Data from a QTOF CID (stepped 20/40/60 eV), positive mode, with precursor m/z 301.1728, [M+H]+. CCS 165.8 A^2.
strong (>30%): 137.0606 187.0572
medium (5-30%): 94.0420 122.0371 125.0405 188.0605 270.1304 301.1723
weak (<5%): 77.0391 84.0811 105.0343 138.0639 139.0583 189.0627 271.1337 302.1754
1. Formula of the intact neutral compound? C15H22F2N2O2
2. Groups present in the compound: methoxy; secondary amine; tertiary amine; benzene ring; pyrrolidine
3. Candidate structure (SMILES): CNCC1CCCN1Cc1ccc(OC)c(OC(F)F)c1
